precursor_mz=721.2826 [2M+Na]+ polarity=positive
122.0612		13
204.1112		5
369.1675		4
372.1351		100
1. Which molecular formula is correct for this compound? C17H23N3O3S
2. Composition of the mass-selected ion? C34H46N6NaO6S2+
3. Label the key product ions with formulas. 372.1351 C17H23N3NaO3S+, 122.0612 C7H8NO+
4. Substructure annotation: amide; sulfonamide; benzene ring; indole; piperidine
5. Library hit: N-[(1-methanesulfonylpiperidin-4-yl)methyl]-1-methyl-1H-indole-4-carboxamide
6. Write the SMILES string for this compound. S(C)(=O)(=O)N1CCC(CNC(=O)c2cccc3c2ccn3C)CC1
7. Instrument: Bruker timsTOF Pro 2
8. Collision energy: 40 eV
9. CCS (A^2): 255.8
